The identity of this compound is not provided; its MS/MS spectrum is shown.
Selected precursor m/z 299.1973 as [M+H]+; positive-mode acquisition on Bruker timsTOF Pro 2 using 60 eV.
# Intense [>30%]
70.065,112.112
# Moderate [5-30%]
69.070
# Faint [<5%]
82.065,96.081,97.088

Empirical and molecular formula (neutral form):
C15H26N2O4
Assigned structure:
COCC1(C(=O)O)CCCN1C(=O)CN1CCC(C)CC1
